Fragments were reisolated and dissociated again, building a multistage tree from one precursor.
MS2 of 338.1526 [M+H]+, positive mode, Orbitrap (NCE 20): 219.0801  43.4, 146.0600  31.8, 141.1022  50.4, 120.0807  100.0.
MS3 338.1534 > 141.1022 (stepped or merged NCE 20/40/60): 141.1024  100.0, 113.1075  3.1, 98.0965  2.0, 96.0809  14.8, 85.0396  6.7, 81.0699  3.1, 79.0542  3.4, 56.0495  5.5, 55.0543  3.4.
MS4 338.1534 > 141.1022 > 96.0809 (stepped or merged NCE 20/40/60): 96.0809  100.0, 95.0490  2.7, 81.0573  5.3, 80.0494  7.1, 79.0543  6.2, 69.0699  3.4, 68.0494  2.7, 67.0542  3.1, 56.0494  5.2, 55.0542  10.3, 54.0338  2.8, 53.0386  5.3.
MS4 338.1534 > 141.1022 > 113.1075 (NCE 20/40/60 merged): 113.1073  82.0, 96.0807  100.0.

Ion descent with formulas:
C16H24N3O3S+ -(C9H11NO2S)-> C7H13N2O+ -(CH3NO)-> C6H10N+
C16H24N3O3S+ -(C9H11NO2S)-> C7H13N2O+ -(CO)-> C6H13N2+
1. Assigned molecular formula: C16H23N3O3S
2. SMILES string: CS(=O)(=O)NCC1CCCCN1C(=O)N1CCc2ccccc21
